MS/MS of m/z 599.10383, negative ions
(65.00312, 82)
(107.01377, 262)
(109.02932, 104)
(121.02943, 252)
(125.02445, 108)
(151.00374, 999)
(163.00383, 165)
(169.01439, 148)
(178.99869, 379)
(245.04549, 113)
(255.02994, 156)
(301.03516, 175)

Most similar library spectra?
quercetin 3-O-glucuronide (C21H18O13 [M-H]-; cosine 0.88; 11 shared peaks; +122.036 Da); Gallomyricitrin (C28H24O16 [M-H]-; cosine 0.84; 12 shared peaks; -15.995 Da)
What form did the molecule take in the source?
[M-H]-
What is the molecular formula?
C28H24O15
Best-matching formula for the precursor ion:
C28H23O15-
What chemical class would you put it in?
Flavonoids / Flavonoid glycosides
Tentative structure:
c1cc(O)c(O)cc1-c1oc2cc(O)cc(O)c2c(=O)c1OC1OC(C)C(O)C(O)C1OC(=O)c1cc(O)c(O)c(O)c1
Can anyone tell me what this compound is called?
2''-O-Galloylquercitrin
Source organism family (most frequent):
Polygonaceae
Instrument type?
Orbitrap ID-X
Collision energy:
NCE 60
